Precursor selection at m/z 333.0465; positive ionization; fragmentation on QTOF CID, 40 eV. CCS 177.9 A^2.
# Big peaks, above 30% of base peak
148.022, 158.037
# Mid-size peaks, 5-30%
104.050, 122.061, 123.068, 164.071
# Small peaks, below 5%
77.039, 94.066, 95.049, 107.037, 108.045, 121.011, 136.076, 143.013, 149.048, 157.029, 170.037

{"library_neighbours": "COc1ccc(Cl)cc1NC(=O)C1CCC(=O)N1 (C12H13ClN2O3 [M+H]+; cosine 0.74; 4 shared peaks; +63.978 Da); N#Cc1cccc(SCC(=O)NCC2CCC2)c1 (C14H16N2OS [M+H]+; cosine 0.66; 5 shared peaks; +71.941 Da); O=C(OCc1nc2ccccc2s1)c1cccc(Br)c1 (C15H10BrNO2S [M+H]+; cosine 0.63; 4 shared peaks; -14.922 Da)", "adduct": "[M+H]+", "formula": "C16H13ClN2O2S", "fragments": "164.071 C9H10NO2+; 158.037 C7H9ClNO+; 148.022 C8H6NS+; 122.061 C7H8NO+; 104.050 C7H6N+", "smiles": "c1(SCC(=O)Nc2cc(OC)ccc2Cl)ccc(C#N)cc1"}
